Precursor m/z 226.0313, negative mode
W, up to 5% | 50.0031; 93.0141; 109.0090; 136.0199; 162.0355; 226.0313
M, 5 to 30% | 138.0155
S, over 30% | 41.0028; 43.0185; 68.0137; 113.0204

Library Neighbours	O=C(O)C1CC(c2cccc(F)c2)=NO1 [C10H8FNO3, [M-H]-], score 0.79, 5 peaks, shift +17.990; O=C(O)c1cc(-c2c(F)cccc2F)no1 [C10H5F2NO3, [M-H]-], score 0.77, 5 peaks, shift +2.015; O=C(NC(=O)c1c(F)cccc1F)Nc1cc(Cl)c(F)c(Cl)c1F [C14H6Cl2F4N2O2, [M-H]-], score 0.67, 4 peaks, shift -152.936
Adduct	[M-H]-
Candidate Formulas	C7H14ClNO3S (+1.3 ppm), C6H14NO4PS (+2.0 ppm), C8H9F4NS (-2.7 ppm), C10H7F2NO3 (-3.6 ppm); 9 CHNOPSFCl formulas within 5 ppm
Formula	C10H7F2NO3
Precursor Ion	C10H6F2NO3-
Fragments	68.0137 C3H2NO-; 43.0185 C2H3O-; 41.0028 C2HO-
Smiles	O=C(O)C1CC(c2cc(F)ccc2F)=NO1
Instrument	Orbitrap ID-X
Collision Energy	NCE 20%
